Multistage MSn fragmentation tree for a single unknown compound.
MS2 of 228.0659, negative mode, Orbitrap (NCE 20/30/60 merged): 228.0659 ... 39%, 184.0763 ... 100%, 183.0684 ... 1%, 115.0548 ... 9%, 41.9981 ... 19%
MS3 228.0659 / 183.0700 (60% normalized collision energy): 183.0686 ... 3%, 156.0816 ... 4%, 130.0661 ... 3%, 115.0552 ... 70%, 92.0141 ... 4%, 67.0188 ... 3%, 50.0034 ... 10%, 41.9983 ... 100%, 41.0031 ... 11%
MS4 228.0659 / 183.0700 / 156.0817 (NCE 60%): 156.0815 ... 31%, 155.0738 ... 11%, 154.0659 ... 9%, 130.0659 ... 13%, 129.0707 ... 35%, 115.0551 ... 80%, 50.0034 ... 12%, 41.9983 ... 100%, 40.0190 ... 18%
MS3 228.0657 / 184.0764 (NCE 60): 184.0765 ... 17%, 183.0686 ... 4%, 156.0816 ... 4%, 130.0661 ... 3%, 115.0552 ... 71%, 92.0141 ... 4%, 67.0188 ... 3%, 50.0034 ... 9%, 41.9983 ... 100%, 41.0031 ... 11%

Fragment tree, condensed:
C13H10NO3-, minus CHO2 gives C12H9NO-
C13H10NO3-, minus CO2 gives C12H10NO-
Ionized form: [M-H]-
Molecular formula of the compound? C13H11NO3
SMILES: c1(-c2cccc(C)c2)ccc(C(=O)O)c(=O)[nH]1
